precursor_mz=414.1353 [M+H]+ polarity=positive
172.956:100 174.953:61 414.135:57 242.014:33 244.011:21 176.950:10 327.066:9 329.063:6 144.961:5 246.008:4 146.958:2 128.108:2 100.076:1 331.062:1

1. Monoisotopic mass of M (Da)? 413.1273
2. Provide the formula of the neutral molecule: C19H25Cl2N3O3
3. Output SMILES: O=C(NCCCN1CCOCC1)C1CCCN1C(=O)c1cc(Cl)ccc1Cl
4. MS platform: Bruker timsTOF Pro 2
5. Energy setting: 20/40/60 eV combined
6. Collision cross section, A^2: 192.2
